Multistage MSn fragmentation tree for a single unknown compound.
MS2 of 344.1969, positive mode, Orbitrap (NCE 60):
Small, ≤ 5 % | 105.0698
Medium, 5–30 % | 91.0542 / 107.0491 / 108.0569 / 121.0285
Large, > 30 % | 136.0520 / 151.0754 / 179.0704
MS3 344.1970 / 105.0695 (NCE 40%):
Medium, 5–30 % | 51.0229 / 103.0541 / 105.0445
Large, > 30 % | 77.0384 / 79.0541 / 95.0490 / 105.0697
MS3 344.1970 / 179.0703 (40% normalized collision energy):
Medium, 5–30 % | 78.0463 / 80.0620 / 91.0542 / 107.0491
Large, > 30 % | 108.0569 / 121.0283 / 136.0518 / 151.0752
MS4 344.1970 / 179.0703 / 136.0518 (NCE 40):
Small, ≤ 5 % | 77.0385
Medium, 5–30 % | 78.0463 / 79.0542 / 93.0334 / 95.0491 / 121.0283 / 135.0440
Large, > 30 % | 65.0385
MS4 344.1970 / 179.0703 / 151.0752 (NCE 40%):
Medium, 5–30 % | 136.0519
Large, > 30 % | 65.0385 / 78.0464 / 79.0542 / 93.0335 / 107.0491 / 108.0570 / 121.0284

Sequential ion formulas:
C19H26N3O3+, minus C11H17N3O3 gives C8H9+
C19H26N3O3+, minus C9H15N3 gives C10H11O3+, minus C2H3O gives C8H8O2+
C19H26N3O3+, minus C9H15N3 gives C10H11O3+, minus CO gives C9H11O2+
- Ion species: [M+H]+
- What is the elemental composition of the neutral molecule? C19H25N3O3
- Inferred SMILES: COc1cc(C)c(C(=O)N2CCCC2c2c(C)n[nH]c2C)cc1OC
